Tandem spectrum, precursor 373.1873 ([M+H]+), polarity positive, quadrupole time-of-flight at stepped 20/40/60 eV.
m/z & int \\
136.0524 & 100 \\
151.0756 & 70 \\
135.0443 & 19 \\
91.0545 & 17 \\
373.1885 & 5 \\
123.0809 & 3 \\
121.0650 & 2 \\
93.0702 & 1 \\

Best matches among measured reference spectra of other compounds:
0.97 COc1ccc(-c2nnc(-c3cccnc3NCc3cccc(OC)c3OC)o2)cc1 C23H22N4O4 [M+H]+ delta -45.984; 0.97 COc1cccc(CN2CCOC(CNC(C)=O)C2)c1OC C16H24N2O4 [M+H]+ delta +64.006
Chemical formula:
C19H24N4O4
Canonical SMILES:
CCN1CC(C(=O)Nc2ccnn2Cc2cccc(OC)c2OC)CC1=O
